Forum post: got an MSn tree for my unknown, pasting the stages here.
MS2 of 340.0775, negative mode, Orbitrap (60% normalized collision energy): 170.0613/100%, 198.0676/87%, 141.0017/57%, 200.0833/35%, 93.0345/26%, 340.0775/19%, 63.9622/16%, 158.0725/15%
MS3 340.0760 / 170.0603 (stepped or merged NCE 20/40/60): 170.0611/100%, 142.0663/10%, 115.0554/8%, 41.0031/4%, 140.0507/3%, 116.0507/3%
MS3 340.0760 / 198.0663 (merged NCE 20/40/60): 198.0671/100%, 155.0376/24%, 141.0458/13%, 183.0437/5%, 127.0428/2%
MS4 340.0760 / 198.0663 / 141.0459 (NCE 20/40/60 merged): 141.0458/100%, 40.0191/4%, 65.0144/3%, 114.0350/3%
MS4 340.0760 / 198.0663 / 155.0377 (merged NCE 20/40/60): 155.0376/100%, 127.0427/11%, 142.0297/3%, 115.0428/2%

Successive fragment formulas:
C17H14N3O3S-, minus C6H6O2S gives C11H8N3O-, minus C2H3NO gives C9H5N2-
C17H14N3O3S-, minus C6H6O2S gives C11H8N3O-, minus CH3N2 gives C10H5NO-
Q: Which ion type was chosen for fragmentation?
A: [M-H]-
Q: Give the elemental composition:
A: C17H15N3O3S
Q: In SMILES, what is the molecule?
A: Cn1nc(-c2ccccc2NS(=O)(=O)c2ccccc2)ccc1=O
